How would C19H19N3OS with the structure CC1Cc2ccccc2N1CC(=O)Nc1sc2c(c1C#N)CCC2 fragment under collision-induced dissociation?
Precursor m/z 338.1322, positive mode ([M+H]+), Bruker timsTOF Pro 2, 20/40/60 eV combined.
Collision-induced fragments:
TALL at m/z 146.0972 [C10H12N+].
MEDIUM at m/z 91.0548 [C7H7+], 117.0579 [C8H7N+], 118.0657 [C8H8N+], 130.0657 [C9H8N+], 131.0735 [C9H9N+], 338.1330 [C19H20N3OS+].
SHORT at m/z 133.0893 [C9H11N+], 144.0808 [C10H10N+], 160.1129, 177.0482 [C9H9N2S+].
